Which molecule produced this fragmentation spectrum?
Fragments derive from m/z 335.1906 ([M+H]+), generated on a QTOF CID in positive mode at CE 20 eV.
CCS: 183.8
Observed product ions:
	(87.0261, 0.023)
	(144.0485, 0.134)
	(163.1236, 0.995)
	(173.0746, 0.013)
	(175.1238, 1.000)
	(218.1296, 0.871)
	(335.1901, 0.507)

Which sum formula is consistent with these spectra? C17H26N4OS. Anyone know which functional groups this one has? urea; thioether; pyridine; pyrrolidine. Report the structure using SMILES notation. Cc1ccc(CNC(=O)N(C)C2CCSC2)c(N2CCCC2)n1.
